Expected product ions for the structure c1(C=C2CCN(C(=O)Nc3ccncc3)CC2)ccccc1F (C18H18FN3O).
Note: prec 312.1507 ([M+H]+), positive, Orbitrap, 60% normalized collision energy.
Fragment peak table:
[
121.039 : 100 = C6H5N2O+
147.060 : 8 = C10H8F+
109.045 : 5 = C7H6F+
96.044 : 4 = C5H6NO+
146.052 : 3 = C10H7F+
160.068 : 2 = C11H9F+
150.071 : 2
135.060 : 2 = C9H8F+
]
